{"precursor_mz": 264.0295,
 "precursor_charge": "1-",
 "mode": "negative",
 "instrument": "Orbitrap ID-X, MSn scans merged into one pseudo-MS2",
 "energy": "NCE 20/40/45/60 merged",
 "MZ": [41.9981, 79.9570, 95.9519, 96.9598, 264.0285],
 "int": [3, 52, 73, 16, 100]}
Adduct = [M-H]-
Candidate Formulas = C7H11N3O6S (-0.3 ppm), C13H9F2NOS (-1.9 ppm), C8H4FN7O3 (+3.1 ppm), C8H12FN3O2S2 (+4.8 ppm); 18 CHNOPSFCl formulas within 5 ppm
Formula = C7H11N3O6S
Diagnostic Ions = 96.9598 = hydrogen sulfate, 79.9570 = SO3 radical anion, 41.9981 = cyanate
Groups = amide; urea; piperidine
Smiles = NC(=O)C1CCC2CN1C(=O)N2OS(=O)(=O)O
Name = Avibactam
